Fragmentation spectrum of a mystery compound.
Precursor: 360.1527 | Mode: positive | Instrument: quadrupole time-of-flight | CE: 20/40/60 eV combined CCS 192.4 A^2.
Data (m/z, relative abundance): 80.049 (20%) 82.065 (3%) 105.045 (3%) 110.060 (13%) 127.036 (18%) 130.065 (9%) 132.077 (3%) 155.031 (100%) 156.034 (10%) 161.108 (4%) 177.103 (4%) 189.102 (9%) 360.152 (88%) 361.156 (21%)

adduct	[M+H]+
formula	C19H19F2N3O2
smiles	Cc1cc(C(=O)NCC2CC(=O)N(C)C2c2ccncc2)c(F)cc1F
